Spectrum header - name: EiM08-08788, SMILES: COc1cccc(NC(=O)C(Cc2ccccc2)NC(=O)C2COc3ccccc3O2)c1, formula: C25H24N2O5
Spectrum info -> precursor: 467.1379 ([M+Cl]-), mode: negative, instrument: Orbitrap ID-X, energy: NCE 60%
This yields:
> 30 %: 164.0703 [C9H10NO2-],147.0439 [C9H7O2-],109.0285 [C6H5O2-],194.0595,122.0601 [C7H8NO-],108.0445 [C6H6NO-],208.0751,102.0339 [C7H4N-] | 5–30 %: 252.1012,72.0083 [C2H2NO2-],118.0288 [C7H4NO-],234.0542,177.0656 [C9H9N2O2-],135.0439 [C8H7O2-],107.0367,41.9979 [CNO-],134.0234 [C7H4NO2-],108.0207,91.0542 [C7H7-],236.0700
